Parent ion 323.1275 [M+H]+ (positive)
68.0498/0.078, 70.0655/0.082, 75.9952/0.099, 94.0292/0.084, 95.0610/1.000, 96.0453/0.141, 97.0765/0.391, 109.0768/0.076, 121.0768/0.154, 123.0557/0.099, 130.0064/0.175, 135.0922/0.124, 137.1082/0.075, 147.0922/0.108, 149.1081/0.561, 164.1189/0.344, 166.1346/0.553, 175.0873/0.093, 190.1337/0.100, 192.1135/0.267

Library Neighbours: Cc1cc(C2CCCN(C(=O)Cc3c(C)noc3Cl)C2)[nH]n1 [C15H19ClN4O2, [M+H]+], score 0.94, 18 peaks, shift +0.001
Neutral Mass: 322.1197
Candidate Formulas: C15H19ClN4O2 (+1.8 ppm), C15H27ClOS2 (+3.2 ppm), C9H19F4N4O2P (+6.4 ppm), C13H18ClF3N4 (+9.4 ppm); 57 CHNOPSFCl formulas within 10 ppm
Formula: C15H19ClN4O2
Smiles: Cc1noc(Cl)c1CC(=O)N1CCCC(c2ccn(C)n2)C1
Name: 2-(5-chloro-3-methyl-1,2-oxazol-4-yl)-1-[3-(1-methyl-1H-pyrazol-3-yl)piperidin-1-yl]ethan-1-one
Instrument: Bruker timsTOF Pro 2
Collision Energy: 40 eV
Ccs: 164.8
